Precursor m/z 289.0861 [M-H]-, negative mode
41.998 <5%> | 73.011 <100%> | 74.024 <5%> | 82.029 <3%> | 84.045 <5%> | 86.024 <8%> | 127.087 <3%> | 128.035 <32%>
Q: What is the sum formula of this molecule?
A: C11H18N2O5S
Q: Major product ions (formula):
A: 86.024 C3H4NO2-; 73.011 C3H5S-; 41.998 CNO-
Q: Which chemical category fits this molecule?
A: Carboxylic acids and derivatives
Q: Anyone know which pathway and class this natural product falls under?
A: Amino acids and Peptides; Small peptides; Dipeptides
Q: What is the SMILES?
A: C=CCSCC(NC(=O)CCC(N)C(=O)O)C(=O)O
Q: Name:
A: gamma-Glutamyl-S-allylcysteine
Q: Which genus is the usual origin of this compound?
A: Allium
Q: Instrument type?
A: Orbitrap ID-X
Q: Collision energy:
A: 60% (normalized)
